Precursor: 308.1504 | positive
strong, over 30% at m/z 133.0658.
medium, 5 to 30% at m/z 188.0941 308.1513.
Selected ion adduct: [M+H]+
Suggest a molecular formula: C17H17N5O
Exercise: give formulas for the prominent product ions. 188.0941 C9H10N5+, 133.0658 C9H9O+
What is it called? 9-cyclopropyl-N-[(2,3-dihydro-1-benzofuran-5-yl)methyl]-9H-purin-6-amine
Molecular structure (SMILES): c1nc(NCc2ccc3c(c2)CCO3)c2ncn(C3CC3)c2n1
MS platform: Bruker timsTOF Pro 2
Collision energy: 20 eV
CCS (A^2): 174.4
